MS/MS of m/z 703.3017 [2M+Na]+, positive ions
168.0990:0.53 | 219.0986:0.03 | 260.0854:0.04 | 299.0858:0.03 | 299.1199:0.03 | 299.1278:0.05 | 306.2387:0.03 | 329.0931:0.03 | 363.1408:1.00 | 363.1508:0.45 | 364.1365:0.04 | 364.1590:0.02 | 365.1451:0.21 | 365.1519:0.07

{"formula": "C17H25ClN2O3", "smiles": "CCC(NC(=O)N1CCOCC1CC(C)O)c1cccc(Cl)c1", "instrument": "Bruker timsTOF Pro 2", "collision_energy": "60 eV", "ccs": "256.6"}
